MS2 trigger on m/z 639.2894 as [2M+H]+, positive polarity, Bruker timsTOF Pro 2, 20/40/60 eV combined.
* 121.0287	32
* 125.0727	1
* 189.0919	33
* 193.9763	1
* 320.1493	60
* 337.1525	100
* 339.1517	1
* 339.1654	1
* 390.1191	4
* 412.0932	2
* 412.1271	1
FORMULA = C17H21NO5
PRECURSOR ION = C34H43N2O10+
FRAGMENTS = 320.1493 C17H22NO5+; 189.0919 C12H13O2+; 121.0287 C7H5O2+
SMILES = O=C(O)C1CN(C(=O)c2ccc(OC3CCCC3)cc2)CCO1
NAME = 4-[4-(cyclopentyloxy)benzoyl]morpholine-2-carboxylic acid
